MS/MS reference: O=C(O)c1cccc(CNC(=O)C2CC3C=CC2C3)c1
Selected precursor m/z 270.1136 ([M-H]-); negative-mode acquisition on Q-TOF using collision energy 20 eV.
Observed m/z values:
strong (>30%): 160.0766 204.0665 270.1142
medium (5-30%): 226.1236
Ion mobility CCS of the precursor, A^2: 173.8
